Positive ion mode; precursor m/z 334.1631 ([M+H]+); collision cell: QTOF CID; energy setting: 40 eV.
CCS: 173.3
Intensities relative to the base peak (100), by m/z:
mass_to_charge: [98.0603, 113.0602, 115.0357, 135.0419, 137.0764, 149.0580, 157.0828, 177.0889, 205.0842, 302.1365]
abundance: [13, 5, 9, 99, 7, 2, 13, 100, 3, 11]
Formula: C16H22F3NO3
Smiles: COC(=O)C1(CNC(=O)C2C3CCC(CC3)C2C(F)(F)F)CC1
